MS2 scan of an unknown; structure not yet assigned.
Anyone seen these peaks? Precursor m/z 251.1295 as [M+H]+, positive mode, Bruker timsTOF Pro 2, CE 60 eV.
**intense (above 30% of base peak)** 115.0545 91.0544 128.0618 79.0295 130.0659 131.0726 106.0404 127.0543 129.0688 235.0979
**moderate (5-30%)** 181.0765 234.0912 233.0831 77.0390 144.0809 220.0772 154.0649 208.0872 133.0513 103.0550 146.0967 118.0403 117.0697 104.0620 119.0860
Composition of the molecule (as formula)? C15H14N4
Assigned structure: Cc1cccc2c1CN(c1nccnc1C#N)CC2
